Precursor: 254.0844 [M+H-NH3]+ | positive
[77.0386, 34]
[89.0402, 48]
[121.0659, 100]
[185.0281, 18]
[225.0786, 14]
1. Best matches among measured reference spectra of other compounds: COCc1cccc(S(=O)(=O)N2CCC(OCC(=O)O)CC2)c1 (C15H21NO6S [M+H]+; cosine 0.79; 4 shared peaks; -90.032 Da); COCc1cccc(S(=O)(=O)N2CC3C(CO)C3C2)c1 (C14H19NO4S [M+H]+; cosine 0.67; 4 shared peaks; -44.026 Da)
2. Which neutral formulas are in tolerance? C12H18N2O3S (-0.5 ppm), C13H11FN6 (+2.8 ppm), C12H21ClF2S (+6.0 ppm), C8H17F2N4O2P (-7.6 ppm), C10H15FN6S (-9.7 ppm); 29 CHNOPSFCl formulas within 10 ppm
3. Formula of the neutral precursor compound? C12H18N2O3S
4. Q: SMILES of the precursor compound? COCc1cccc(S(=O)(=O)N2CCC(N)C2)c1
5. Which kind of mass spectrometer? Bruker timsTOF Pro 2
6. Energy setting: stepped 20/40/60 eV
7. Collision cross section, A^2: 154.2
